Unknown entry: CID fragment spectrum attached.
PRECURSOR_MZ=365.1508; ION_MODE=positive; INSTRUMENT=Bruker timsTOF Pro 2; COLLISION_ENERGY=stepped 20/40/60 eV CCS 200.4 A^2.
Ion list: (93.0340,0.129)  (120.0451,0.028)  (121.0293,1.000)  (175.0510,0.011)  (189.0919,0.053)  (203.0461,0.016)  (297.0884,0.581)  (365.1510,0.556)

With [M+H]+ as the ion type, we get M = 365.1508 - 1.0073 = 364.1435.
For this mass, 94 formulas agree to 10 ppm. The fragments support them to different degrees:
C14H20N8O2S +1.5 ppm, 100%
C12H22FN6O4P +3.0 ppm, 99%
C11H24ClF3N6S +3.1 ppm, 99%
C21H20N2O4 +3.3 ppm, 100%
Candidate C21H20N2O4 preferred (+3.3 ppm, RDBE 13); candidates such as C14H20N8O2S achieve the same coverage only with more heteroatom kinds.
Product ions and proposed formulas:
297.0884 C16H13N2O4+, loss of C5H8
189.0919 C12H13O2+, loss of C9H8N2O2
121.0293 C7H5O2+, loss of C14H16N2O2
93.0340 C6H5O+, loss of C15H16N2O3
Substructures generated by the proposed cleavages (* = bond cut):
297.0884 *Oc1ccc(C(=O)Nc2ccc3c(c2)C(=O)N(C)C3=O)cc1
189.0919 *C(=O)c1ccc(OC2CCCC2)cc1
121.0293 *Oc1ccc(C(*)=O)cc1
93.0340 *Oc1ccc(*)cc1
It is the C21H20N2O4 compound drawn as c1cc(C(=O)Nc2ccc3c(c2)C(=O)N(C)C3=O)ccc1OC1CCCC1.
